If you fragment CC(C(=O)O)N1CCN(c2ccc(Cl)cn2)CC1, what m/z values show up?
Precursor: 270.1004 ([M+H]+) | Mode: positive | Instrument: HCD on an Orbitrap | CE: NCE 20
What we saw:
|Ion m/z|rel_int|
|-----|-----|
|116.071|6|
|155.037|100|
|181.053|7|
|224.095|26|
|270.100|89|
